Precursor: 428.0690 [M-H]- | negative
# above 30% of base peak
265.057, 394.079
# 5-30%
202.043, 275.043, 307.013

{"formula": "C19H19N5OS3", "groups": "amide, thioether, benzene ring, thiophene, pyrimidine", "smiles": "CSc1nc(NNC(=S)NC(=O)c2ccccc2)c2c3c(sc2n1)CCCC3", "instrument": "Orbitrap ID-X", "collision_energy": "NCE 20/30/60 merged"}
